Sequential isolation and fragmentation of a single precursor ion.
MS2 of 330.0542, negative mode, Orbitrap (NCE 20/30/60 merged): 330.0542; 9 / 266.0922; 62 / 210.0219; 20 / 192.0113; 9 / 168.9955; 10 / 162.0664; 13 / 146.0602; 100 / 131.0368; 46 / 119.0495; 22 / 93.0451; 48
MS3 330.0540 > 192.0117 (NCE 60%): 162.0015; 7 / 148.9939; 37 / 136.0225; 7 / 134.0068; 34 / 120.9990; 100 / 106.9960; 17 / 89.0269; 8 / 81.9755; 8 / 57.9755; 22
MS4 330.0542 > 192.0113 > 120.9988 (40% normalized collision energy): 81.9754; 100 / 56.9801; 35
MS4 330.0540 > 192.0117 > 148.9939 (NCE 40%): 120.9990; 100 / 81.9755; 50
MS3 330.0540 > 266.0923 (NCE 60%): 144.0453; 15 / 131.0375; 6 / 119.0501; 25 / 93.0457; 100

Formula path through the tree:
C15H12N3O4S- -(C6H6N2O2)-> C9H6NO2S- -(C3H3O2)-> C6H3NS-
C15H12N3O4S- -(C6H6N2O2)-> C9H6NO2S- -(C2H3O)-> C7H3NOS-
C15H12N3O4S- -(O2S)-> C15H12N3O2-
1. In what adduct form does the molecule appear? [M-H]-
2. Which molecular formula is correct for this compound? C15H13N3O4S
3. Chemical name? piroxicam
4. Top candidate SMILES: CN1C(C(=O)Nc2ccccn2)=C(O)c2ccccc2S1(=O)=O
